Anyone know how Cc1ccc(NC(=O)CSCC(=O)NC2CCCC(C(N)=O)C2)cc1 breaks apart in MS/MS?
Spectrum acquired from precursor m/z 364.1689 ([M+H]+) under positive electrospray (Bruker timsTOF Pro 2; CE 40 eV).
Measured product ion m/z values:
m/z,Relative,label
81.070,10,C6H9+
83.086,12,C6H11+
104.017,6,C3H6NOS+
108.081,13,C7H10N+
120.081,73,C8H10N+
126.092,100,C7H12NO+
132.011,9,C4H6NO2S+
138.092,51,C8H12NO+
143.118,3,C7H15N2O+
152.054,6,C8H10NS+
166.087,58,C9H12NO2+
194.064,21,C10H12NOS+
198.059,13,C9H12NO2S+
212.075,82,C10H14NO2S+
214.073,6,
229.101,10,
